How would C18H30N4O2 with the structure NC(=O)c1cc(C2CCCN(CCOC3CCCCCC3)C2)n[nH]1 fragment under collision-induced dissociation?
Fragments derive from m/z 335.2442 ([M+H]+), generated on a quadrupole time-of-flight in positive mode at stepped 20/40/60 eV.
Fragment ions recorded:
High [over 30%]: 335.245 [C18H31N4O2+] / 222.125 [C11H16N3O2+]. Mid [5 to 30%]: 204.114 [C11H14N3O+] / 239.151 [C11H19N4O2+] / 221.141 [C11H17N4O+] / 318.219 [C18H28N3O2+]. Low [up to 5%]: 220.109 [C11H14N3O2+].
Collision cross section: 191.9
